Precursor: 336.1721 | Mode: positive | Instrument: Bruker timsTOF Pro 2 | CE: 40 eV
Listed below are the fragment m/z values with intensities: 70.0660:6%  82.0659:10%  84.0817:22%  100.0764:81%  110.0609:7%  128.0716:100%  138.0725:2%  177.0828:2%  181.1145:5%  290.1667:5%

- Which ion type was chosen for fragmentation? [M+H]+
- Computed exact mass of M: 335.1645
- Formula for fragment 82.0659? C5H8N+
- Which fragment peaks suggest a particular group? 70.0660 = pyrrolinium (proline/pyrrolidine immonium)
- Which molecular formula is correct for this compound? C17H22FN3O3
- What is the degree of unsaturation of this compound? 8
- Tentative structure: O=C(O)C1CCCN1CC(=O)N1CCN(c2ccc(F)cc2)CC1
